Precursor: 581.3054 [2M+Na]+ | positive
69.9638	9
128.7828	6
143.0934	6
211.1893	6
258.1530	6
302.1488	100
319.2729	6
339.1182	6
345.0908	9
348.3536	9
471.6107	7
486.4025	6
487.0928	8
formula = C14H21N3O3
instrument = Bruker timsTOF Pro 2
collision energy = 20 eV
ccs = 292.6
